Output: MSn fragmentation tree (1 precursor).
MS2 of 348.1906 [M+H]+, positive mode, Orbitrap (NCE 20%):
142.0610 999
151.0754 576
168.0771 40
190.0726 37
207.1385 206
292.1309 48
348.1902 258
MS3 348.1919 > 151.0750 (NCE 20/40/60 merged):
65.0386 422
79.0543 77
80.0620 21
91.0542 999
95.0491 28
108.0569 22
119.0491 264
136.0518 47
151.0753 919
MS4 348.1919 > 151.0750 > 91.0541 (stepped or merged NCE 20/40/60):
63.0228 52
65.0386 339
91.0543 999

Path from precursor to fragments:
C18H26N3O4+ -(C9H15N3O2)-> C9H11O2+ -(C2H4O2)-> C7H7+
Which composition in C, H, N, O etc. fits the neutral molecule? C18H25N3O4. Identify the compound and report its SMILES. CCCCOc1ccc(C(C)NC(=O)c2cc(=O)[nH]n2C)cc1OC.
